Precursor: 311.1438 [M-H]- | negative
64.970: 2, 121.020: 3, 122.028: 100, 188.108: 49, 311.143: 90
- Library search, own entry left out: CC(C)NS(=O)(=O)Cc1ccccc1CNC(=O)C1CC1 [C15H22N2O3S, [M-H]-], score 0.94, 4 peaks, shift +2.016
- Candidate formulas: C15H21F5O (-0.6 ppm), C15H24N2O3S (+1.0 ppm), C16H17FN6 (+3.9 ppm), C9H25N6O2PS (+4.3 ppm); 36 CHNOPSFCl formulas within 10 ppm
- What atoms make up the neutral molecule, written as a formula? C15H24N2O3S
- Peak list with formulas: 188.108 C12H14NO-, 122.028 C3H8NO2S-
- Deduced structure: CC(C)NS(=O)(=O)Cc1ccccc1CNC(=O)C(C)C
- MS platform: Bruker timsTOF Pro 2
- Collision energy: 20 eV
- Collision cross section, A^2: 170.2
